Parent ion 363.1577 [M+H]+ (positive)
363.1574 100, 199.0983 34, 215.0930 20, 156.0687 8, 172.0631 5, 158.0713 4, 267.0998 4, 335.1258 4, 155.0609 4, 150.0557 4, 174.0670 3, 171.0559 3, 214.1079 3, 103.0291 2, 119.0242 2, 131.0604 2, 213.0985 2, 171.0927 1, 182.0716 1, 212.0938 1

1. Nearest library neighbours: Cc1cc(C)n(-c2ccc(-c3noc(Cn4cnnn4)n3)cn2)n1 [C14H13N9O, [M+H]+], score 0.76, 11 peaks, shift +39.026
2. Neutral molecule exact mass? 362.1491
3. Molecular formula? C19H18N6O2
4. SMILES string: Cc1cc(C)n(-c2ccc(-c3noc(-c4noc5c4CCCC5)n3)cn2)n1
5. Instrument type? Bruker timsTOF Pro 2
6. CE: 20/40/60 eV combined
7. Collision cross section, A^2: 195.7
